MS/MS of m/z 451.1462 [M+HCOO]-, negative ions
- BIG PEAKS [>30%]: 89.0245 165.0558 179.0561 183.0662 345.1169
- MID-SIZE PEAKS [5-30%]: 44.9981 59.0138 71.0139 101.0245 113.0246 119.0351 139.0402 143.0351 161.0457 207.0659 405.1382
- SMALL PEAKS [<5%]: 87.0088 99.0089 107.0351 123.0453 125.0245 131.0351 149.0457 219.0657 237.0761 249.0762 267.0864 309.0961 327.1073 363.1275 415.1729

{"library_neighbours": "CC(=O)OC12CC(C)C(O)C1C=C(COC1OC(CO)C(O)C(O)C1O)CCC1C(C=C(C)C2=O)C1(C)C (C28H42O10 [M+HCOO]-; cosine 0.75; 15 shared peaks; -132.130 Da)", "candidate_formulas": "C10H25F2N8O3PS (+1.0 ppm), C17H26O11 (+1.2 ppm), C11H27N4O10P (+3.7 ppm); 84 CHNOPSFCl formulas within 5 ppm", "formula": "C17H26O11", "fragments": "183.0662 C9H11O4-, 179.0561 C6H11O6-, 165.0558 C9H9O3-, 161.0457 C6H9O5-, 89.0245 C3H5O3-", "class": "Prenol lipids / Terpene glycosides", "np_class": "Terpenoids > Monoterpenoids", "groups": "ester, alcohol, glycoside", "smiles": "CC(=O)OC1(C)CC(O)C2(O)C=COC(OC3OC(CO)C(O)C(O)C3O)C12", "name": "8-O-Acetylharpagide", "main_family": "Lamiaceae", "instrument": "Orbitrap ID-X", "collision_energy": "20% (normalized)"}
